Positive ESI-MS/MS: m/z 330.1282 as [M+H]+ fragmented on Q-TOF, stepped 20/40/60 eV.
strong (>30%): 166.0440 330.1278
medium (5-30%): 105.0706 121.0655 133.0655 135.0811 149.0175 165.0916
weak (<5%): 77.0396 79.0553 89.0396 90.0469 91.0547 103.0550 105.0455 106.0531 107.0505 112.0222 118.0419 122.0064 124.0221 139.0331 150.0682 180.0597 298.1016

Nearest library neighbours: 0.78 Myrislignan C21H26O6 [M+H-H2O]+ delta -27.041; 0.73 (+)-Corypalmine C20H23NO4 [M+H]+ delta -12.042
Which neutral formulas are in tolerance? C8H21FN7O2PS (+3.1 ppm), C17H19N3O2S (+3.4 ppm), C10H19F3N5O2P (-5.8 ppm); 52 CHNOPSFCl formulas within 10 ppm
What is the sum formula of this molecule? C17H19N3O2S
Write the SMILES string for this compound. c1ccc(OC)cc1C(COC)Nc1ncnc2scc(C)c12
